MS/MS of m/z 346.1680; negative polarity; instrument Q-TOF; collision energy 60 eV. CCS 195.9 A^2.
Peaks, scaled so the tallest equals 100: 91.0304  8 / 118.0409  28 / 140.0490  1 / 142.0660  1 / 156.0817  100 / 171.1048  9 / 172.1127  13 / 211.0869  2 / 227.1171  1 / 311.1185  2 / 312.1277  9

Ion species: [M-H]-. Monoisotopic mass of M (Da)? 347.1746. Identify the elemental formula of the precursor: C20H20N5O-. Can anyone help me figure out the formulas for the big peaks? 312.1277 C19H14N5-; 172.1127 C12H14N-; 171.1048 C12H13N-; 156.0817 C11H10N-; 118.0409 C6H4N3-. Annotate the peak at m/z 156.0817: C11H10N-. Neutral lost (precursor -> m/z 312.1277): CH6O. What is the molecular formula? C20H21N5O. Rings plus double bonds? 13. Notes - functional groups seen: amide, benzene ring, pyridine, indole. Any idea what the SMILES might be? CC(C)(C)c1ccc2cc(C(=O)NCc3nnc4ccccn34)[nH]c2c1. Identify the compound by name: 6-tert-butyl-N-({[1,2,4]triazolo[4,3-a]pyridin-3-yl}methyl)-1H-indole-2-carboxamide.
